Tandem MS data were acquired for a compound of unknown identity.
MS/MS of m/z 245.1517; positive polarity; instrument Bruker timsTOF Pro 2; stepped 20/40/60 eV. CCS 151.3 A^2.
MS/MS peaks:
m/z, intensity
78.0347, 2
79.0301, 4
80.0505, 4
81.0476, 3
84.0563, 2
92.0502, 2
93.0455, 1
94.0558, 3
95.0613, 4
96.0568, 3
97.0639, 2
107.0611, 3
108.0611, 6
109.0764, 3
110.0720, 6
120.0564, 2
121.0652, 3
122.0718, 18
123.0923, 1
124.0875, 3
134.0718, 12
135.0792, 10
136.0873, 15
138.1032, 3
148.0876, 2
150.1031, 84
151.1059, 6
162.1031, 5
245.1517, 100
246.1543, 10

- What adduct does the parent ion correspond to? [M+H]+
- Exact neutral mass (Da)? 244.1436
- Peak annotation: 150.1031 C8H12N3+; 136.0873 C7H10N3+; 122.0718 C6H8N3+
- Suggest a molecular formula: C12H16N6
- Rings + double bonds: 8
- Tentative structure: N1(c2ncccn2)CCCC(c2nncn2C)C1
